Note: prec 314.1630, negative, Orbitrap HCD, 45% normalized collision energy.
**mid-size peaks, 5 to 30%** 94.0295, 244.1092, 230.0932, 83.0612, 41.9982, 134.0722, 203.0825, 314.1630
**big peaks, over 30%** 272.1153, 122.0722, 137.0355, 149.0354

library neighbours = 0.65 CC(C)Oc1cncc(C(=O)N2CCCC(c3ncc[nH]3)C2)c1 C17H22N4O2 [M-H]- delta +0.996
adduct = [M-H]-
neutral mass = 315.1695
formula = C16H21N5O2
fragments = 272.1153 C13H14N5O2-; 149.0354 C7H5N2O2-; 137.0355 C6H5N2O2-; 122.0722 C6H8N3-; 94.0295 C5H4NO-
rdbe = 9
name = 5-{4-[4-(propan-2-yl)-4H-1,2,4-triazol-3-yl]piperidine-1-carbonyl}pyridin-3-ol
smiles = CC(C)n1cnnc1C1CCN(C(=O)c2cncc(O)c2)CC1
